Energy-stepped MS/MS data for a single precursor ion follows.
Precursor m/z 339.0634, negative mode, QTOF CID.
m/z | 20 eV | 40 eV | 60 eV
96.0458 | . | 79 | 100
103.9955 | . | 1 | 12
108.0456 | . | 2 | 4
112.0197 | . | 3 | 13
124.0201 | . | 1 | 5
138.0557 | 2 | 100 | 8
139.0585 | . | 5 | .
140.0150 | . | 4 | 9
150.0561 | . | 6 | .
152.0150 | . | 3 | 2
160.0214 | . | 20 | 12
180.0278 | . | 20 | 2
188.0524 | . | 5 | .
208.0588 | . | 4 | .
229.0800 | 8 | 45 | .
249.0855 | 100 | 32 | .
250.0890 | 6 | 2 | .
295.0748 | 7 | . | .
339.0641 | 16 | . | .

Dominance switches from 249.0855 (C10H12F3N2O2-) to 96.0458 (C5H6NO-) across the collision energy range.
{"adduct": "[M-H]-", "fragments": "249.0855 C10H12F3N2O2-; 180.0278 C6H5F3NO2-; 160.0214 C6H4F2NO2-; 138.0557 C7H8NO2-; 103.9955 C3F2NO-; 96.0458 C5H6NO-", "formula": "C12H15F3N2O4S", "smiles": "O=C(NC1(C(=O)O)CCSC1)C1CC(=O)N(CC(F)(F)F)C1"}
